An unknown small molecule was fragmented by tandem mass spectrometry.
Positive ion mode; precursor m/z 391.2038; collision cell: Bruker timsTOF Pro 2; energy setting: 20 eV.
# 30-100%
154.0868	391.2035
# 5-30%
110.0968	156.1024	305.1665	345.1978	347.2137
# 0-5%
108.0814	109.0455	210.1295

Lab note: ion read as [M+H]+, so M = 391.2038 - 1.0073 = 390.1965 Da.
The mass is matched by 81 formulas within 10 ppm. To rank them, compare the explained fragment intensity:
C14H27FN8O2S +0.9 ppm, 100%
C21H27FN2O4 +2.7 ppm, 100%
C17H32ClN4O2P +3.5 ppm, 99%
C18H28F2N2O5 -0.3 ppm, 73%
C15H31N6O2PS -0.4 ppm, 71%
Tied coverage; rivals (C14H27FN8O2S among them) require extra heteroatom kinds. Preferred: C21H27FN2O4, +2.7 ppm, RDBE 9.
Going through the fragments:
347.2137 C20H28FN2O2+, loss of carbon dioxide (CO2)
345.1978 C20H26FN2O2+, loss of formic acid (or H2O + CO) (CH2O2)
305.1665 C17H22FN2O2+, loss of C4H6O2
156.1024 C8H14NO2+, loss of C13H14FNO2
154.0868 C8H12NO2+, loss of C13H16FNO2
Suggested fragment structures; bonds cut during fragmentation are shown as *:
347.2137 *C1CCC(C(=O)N2CCC(OCc3ccc(F)cc3)CC2)N1C1CC1
345.1978 *C1CCC(C(=O)N2CCC(OCc3ccc(F)cc3)CC2)N1C1CC1
156.1024 *C1CCC(C(=O)O)N1C1CC1
154.0868 *C1CCC(C(=O)O)N1C1CC1
With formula C21H27FN2O4, the structure that explains the spectrum is O=C(O)C1CCC(C(=O)N2CCC(OCc3ccc(F)cc3)CC2)N1C1CC1.
